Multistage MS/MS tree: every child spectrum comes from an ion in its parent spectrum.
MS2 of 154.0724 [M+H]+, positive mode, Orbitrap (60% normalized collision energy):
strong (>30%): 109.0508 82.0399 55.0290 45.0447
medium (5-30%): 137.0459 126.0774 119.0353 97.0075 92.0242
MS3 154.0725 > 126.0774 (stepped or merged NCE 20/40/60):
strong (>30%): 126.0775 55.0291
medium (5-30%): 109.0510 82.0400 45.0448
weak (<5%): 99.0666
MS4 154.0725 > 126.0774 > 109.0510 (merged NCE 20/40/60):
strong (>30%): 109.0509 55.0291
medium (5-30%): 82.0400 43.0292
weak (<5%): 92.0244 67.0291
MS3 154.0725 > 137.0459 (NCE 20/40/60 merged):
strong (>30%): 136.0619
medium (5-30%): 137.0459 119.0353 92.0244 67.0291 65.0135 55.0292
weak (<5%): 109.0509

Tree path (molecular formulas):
C5H8N5O+ -(CO)-> C4H8N5+ -(H3N)-> C4H5N4+
C5H8N5O+ -(H3N)-> C5H5N4O+
{"formula": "C5H7N5O", "class": "Pyrimidines and pyrimidine derivatives", "smiles": "Nc1ncnc(N)c1NC=O", "name": "FAPy-adenine"}
